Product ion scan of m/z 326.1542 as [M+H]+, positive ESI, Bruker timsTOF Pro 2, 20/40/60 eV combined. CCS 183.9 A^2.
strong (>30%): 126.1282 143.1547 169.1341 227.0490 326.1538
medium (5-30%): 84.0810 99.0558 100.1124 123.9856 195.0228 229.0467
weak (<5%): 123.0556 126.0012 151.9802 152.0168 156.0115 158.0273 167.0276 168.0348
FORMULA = C15H23N3O3S
SMILES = COC(=O)c1csc(NC(=O)NCCN2CCC(C)CC2)c1
